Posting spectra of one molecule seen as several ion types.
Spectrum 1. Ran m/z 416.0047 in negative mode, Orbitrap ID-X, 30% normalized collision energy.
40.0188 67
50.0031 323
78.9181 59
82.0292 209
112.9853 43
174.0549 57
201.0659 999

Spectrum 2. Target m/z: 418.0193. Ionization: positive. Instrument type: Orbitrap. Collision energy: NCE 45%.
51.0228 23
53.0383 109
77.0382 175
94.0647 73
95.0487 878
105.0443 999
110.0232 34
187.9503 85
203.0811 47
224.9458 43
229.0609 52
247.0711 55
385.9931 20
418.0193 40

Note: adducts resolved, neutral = 417.0120 from 416.0047 as [M-H]-, 417.0120 from 418.0193 as [M+H]+.
1. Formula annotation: C18H13BrFN3O3
2. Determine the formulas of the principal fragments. from the [M-H]- precursor, 201.0659 C11H9N2O2-
3. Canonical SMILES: COc1cc(=O)n(-c2ccccc2)nc1C(=O)Nc1ccc(Br)cc1F
